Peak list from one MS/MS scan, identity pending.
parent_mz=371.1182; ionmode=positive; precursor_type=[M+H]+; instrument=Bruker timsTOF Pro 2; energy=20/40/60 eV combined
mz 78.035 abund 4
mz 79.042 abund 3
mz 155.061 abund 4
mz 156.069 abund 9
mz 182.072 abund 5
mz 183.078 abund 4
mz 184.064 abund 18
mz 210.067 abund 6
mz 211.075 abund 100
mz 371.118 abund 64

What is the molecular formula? C18H18N4O3S
Suggested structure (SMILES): n1ccccc1-c1nc2ccc(NS(=O)(=O)CCC(C)(C)C#N)cc2o1
